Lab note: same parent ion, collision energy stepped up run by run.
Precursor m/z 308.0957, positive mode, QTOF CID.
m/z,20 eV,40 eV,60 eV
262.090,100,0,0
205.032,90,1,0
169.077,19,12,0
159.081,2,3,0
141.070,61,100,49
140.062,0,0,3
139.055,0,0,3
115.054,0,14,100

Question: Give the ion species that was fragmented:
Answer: [M+H]+
Question: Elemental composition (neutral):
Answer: C15H17NO4S
Question: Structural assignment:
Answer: c1cc2cc(C)ccc2cc1S(=O)(=O)N(C)C(C)C(=O)O
